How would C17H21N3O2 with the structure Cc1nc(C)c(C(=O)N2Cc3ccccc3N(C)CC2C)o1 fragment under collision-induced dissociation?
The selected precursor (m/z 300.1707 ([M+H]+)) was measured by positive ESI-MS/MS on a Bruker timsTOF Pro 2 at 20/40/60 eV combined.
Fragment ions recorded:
# medium
203.119 / 176.131 / 132.081 / 124.040 / 121.088 / 120.081 / 118.066 / 106.066 / 91.055 / 68.050
# large
300.171 / 181.098 / 160.113 / 145.088 / 144.081 / 96.045
Collision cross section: 175.1
